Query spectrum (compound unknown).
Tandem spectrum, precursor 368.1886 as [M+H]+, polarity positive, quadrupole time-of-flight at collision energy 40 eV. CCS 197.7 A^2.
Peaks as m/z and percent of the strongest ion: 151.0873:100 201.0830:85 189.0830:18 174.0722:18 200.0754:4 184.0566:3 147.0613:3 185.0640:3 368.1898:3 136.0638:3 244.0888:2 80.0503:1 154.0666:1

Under [M+H]+, neutral M equals 368.1886 - 1.0073 = 367.1813 Da.
formula_candidates=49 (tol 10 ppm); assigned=C20H22FN5O; error=+1.3 ppm; rdbe=12
Annotated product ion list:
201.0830 C12H10FN2+, loss of C8H13N3O
200.0754 C12H9FN2+, loss of C8H14N3O
189.0830 C11H10FN2+, loss of C9H13N3O
174.0722 C11H9FN+, loss of C9H14N4O
151.0873 C8H11N2O+, loss of C12H12FN3
Final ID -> CC(C)c1cc(C(=O)N2CCc3c(ncn3-c3ccc(F)cc3)C2)nn1C | C20H22FN5O
